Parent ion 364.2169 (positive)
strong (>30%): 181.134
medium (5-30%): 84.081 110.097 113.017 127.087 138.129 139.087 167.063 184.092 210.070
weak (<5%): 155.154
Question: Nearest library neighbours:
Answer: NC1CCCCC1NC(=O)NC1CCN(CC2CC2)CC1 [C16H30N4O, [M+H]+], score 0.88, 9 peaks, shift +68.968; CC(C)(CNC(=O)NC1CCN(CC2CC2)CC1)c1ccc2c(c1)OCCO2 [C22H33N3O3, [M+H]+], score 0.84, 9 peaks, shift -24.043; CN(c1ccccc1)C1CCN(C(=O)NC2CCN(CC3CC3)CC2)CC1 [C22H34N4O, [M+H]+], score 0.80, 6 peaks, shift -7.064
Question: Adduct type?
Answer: [M+H]+
Question: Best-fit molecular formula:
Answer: C18H29N5OS
Question: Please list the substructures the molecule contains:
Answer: tertiary amine, urea, piperidine, thiazole
Question: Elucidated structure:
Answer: O=C(NC1CCN(c2nccs2)CC1)NC1CCN(C2CCC2)CC1
Question: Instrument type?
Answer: Bruker timsTOF Pro 2
Question: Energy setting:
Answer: 40 eV
Question: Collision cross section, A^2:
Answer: 193.2
